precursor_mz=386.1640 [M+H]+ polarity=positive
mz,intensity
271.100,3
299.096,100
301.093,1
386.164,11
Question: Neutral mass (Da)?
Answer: 385.1557
Question: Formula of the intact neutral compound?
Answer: C21H24ClN3O2
Question: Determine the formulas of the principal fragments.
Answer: 299.096 C17H16ClN2O+
Question: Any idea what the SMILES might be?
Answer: O=C1C(Nc2ccccc2CN2CCOCC2)CCN1c1ccc(Cl)cc1
Question: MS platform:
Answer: Bruker timsTOF Pro 2
Question: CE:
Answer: 20 eV
Question: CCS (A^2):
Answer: 190.3
